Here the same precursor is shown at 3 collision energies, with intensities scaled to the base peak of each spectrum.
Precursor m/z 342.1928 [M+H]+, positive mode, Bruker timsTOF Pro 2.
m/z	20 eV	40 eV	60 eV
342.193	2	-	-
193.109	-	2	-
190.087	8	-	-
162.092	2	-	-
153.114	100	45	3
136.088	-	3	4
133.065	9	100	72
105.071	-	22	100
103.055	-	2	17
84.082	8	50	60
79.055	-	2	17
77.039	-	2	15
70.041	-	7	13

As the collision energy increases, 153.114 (C7H13N4+) gives way to 105.071 (C8H9+) as the dominant ion.
Q: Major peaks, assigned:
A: 153.114 C7H13N4+; 133.065 C9H9O+; 105.071 C8H9+; 103.055 C8H7+; 84.082 C5H10N+; 77.039 C6H5+; 70.041 C2H4N3+
Q: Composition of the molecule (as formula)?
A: C18H23N5O2
Q: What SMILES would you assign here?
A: Cc1cc(C)cc(C(=O)NCC(=O)N2CCCCC2c2nc[nH]n2)c1
